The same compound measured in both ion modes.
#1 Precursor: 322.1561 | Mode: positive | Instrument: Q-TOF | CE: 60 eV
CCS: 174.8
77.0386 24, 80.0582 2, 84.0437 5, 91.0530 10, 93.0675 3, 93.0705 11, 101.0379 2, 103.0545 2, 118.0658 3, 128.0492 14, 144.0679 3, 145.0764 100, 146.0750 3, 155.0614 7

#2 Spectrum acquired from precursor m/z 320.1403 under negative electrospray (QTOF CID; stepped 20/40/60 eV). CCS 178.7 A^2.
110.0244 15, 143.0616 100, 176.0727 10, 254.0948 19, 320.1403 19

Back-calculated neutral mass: 321.1488 from 322.1561 as [M+H]+; 321.1476 from 320.1403 as [M-H]-.
Write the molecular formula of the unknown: C19H19N3O2
What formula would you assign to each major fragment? from the [M+H]+ precursor, 145.0764 C9H9N2+, 128.0492 C9H6N+, 93.0705 C7H9+, 91.0530 C7H7+, 77.0386 C6H5+
Output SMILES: C12C=CC(C1)C(C(=O)NCC(=O)Nc1cccc3cccnc13)C2
